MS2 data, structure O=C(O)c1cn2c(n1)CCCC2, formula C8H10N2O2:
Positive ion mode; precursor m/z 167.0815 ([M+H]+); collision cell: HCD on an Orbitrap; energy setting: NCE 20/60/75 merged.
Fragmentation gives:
52.0181 14
55.0541 3
67.0540 3
79.0289 6
80.0367 4
94.0649 5
121.0759 5
125.0344 17
149.0709 2
167.0816 100
